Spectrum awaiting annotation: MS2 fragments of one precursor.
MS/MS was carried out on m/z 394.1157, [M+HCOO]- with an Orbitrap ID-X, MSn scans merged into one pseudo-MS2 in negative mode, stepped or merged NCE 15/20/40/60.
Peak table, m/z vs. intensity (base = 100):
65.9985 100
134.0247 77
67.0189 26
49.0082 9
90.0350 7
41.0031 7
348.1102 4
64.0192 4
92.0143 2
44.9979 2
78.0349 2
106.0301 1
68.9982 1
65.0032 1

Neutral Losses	CH2O2 (formic acid from the adduct) to 348.1102
Formula	C18H15N5O3
Groups	amide, pyridine, furan, pyrazole
Smiles	Cn1nc(-c2ccncc2)cc1CNC(=O)c1cc(-c2ccco2)on1
